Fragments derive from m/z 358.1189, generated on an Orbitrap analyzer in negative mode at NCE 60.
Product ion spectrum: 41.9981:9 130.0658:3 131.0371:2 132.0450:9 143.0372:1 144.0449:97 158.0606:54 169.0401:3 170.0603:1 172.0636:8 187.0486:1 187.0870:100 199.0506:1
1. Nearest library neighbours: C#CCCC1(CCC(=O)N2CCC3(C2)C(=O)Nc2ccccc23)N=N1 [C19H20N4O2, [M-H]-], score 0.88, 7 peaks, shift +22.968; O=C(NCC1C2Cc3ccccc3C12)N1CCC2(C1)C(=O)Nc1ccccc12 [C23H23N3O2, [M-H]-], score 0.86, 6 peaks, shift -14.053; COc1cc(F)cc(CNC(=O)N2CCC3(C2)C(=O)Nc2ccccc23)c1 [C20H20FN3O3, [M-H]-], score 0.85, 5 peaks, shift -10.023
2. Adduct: [M-H]-
3. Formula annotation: C21H17N3O3
4. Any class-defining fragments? 41.9981 = cyanate
5. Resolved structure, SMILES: O=C(c1c[nH]c(=O)c2ccccc12)N1CCC2(C1)C(=O)Nc1ccccc12
